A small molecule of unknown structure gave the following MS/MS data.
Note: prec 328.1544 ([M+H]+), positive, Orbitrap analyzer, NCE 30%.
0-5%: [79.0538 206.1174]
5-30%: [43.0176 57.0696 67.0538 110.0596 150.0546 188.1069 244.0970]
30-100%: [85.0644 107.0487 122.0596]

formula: C19H21NO4
smiles: O=C(COc1ccccc1)Nc1cccc(OCC2CCCO2)c1
